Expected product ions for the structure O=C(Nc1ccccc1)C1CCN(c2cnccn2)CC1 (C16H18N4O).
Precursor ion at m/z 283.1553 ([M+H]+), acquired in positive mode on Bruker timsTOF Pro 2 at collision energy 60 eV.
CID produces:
108.0566 999 C5H6N3+
81.0455 637 C4H5N2+
82.0661 471 C5H8N+
79.0297 383 C4H3N2+
134.0720 340 C7H8N3+
77.0393 298 C6H5+
92.0502 214 C6H6N+
107.0612 208 C6H7N2+
120.0568 195 C6H6N3+
80.0501 180 C5H6N+
162.1030 156 C9H12N3+
93.0577 138 C6H7N+
94.0658 136 C6H8N+
145.0768 128 C9H9N2+
82.0529 126
119.0612 126 C7H7N2+
